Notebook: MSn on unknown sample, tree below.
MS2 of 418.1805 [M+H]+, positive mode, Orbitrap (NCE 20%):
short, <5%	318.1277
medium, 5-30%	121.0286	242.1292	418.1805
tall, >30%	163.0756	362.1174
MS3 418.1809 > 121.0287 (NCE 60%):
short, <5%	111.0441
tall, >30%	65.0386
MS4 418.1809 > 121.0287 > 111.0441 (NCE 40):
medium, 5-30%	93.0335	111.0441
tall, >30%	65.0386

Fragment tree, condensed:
C21H28N3O4S+ -(C14H23N3O2S)-> C7H5O2+
FORMULA: C21H27N3O4S
SMILES: c1(C(=O)Nc2nc3c(s2)CN(C(=O)OC(C)(C)C)CC3)ccc(OC(C)C)cc1
NAME: autogramin-2
